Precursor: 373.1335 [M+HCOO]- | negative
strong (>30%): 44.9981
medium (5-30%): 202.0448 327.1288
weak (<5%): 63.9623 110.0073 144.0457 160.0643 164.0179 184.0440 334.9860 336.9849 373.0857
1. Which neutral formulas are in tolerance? C15H22FN2O3P (+0.3 ppm), C9H24N6O3S2 (+0.5 ppm), C17H20N4OS (-1.5 ppm), C14H21FN4O2S (-5.0 ppm); 22 CHNOPSFCl formulas within 5 ppm
2. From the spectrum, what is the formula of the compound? C17H20N4OS
3. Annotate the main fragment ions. 327.1288 C17H19N4OS-, 202.0448 C10H8N3S-
4. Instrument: Orbitrap ID-X
5. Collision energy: NCE 20
